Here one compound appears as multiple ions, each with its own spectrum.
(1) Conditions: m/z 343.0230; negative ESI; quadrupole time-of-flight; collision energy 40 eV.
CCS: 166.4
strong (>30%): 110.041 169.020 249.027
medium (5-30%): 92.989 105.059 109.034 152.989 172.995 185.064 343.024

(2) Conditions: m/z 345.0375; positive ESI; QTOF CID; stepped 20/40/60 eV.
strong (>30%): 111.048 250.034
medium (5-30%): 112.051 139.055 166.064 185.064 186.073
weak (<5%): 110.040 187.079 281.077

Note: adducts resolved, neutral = 344.0303 from 343.0230 as [M-H]-, 344.0302 from 345.0375 as [M+H]+.
1. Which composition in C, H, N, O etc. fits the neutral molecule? C13H13FN2O4S2
2. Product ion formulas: from the [M-H]- precursor, 249.027 C12H8FNO2S-; 152.989 C6H3NO2S-; 110.041 C6H5FN-; 92.989 CH3NO2S-
3. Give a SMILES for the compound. CNS(=O)(=O)c1cccc(S(=O)(=O)Nc2ccccc2F)c1
4. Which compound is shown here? N1-(2-fluorophenyl)-N3-methylbenzene-1,3-disulfonamide
